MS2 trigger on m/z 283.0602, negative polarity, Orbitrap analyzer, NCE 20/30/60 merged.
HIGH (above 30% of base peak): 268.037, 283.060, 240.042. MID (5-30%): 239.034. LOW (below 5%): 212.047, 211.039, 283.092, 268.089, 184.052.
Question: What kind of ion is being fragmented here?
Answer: [M-H]-
Question: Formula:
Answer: C16H12O5
Question: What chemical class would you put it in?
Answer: Anthracenes
Question: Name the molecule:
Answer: Obtusifolin
Question: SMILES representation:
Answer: COc1c(O)c(C)cc2c1C(=O)c1c(O)cccc1C2=O
Question: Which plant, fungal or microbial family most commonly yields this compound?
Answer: Fabaceae
